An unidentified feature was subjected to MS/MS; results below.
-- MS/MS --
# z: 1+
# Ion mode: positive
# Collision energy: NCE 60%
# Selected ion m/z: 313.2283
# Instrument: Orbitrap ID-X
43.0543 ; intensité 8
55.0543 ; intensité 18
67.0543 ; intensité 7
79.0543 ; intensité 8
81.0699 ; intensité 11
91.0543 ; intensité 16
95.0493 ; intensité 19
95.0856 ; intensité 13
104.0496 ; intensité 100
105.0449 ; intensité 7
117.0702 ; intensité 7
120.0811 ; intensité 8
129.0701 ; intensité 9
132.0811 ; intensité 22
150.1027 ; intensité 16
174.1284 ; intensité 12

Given [M+H]+, one obtains M = 313.2283 - 1.0073 = 312.2210 Da.
With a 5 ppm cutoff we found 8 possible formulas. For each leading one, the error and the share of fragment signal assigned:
C17H29FN2O2 -0.9 ppm, 38%
C18H33O2P -2.5 ppm, 36%
C20H28N2O +2.8 ppm, 94%
C19H33ClO -3.1 ppm, 30%
Fragment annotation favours C20H28N2O, with a +2.8 ppm error and RDBE of 8.
Annotated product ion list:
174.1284 C12H16N+, loss of C8H13NO
132.0811 C9H10N+, loss of C11H19NO
104.0496 C7H6N+, loss of C13H23NO
95.0856 C7H11+, loss of C13H18N2O
95.0493 C6H7O+, loss of C14H22N2
91.0543 C7H7+, loss of C13H22N2O
55.0543 C4H7+, loss of C16H22N2O
Fragment-to-structure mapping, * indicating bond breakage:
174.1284 *N=C(CCCCC)c1ccccc1
132.0811 *CCC(=N*)c1ccccc1
104.0496 *N=C(*)c1ccccc1
95.0856 *C1C2CCCCC12
These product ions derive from CCCCCC(=NNC(=O)C1C2CCCCC21)c1ccccc1, molecular formula C20H28N2O.
